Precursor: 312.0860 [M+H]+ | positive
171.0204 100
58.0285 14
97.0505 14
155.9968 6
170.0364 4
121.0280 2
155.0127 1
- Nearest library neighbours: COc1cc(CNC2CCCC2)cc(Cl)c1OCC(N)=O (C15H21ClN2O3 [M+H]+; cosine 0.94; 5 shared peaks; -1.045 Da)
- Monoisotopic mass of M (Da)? 311.0785
- Possible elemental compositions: C12H14ClN5O3 (+0.7 ppm), C17H13NO5 (-2.1 ppm), C12H22ClNO2S2 (+2.2 ppm), C9H15ClFN5O4 (-3.0 ppm); 30 CHNOPSFCl formulas within 5 ppm
- Elemental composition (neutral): C12H14ClN5O3
- functional_groups: amide; methoxy; benzene ring; aryl chloride
- Canonical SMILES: COc1cc(CNc2ncn[nH]2)cc(Cl)c1OCC(N)=O
- What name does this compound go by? 2-{2-chloro-6-methoxy-4-[(1H-1,2,4-triazol-3-ylamino)methyl]phenoxy}acetamide
- Instrument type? Orbitrap ID-X
- Which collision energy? NCE 60%
